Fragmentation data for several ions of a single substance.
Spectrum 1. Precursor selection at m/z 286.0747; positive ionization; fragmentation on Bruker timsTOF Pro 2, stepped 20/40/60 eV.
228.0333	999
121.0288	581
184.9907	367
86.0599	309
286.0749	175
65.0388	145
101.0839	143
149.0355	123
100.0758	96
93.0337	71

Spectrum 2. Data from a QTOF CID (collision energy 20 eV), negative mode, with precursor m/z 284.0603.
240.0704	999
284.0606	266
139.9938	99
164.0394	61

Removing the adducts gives 285.0674 from 286.0747 as [M+H]+, 285.0676 from 284.0603 as [M-H]-.
- MolecularFormula: C12H15NO5S
- Major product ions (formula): from the [M+H]+ precursor, 228.0333 C9H10NO4S+, 184.9907 C7H5O4S+, 121.0288 C7H5O2+, 86.0599 C4H8NO+, 65.0388 C5H5+
- Connectivity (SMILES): CC1COCCN1S(=O)(=O)c1ccc(C(=O)O)cc1
